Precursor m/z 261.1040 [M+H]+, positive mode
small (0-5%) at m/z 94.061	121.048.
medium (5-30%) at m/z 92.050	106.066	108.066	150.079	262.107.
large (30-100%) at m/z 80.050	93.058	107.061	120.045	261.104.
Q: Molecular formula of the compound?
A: C14H13FN2O2
Q: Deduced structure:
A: O=C(COc1ccccc1F)NCc1ccncc1
Q: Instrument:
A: Bruker timsTOF Pro 2
Q: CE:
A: stepped 20/40/60 eV
Q: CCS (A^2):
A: 164.5
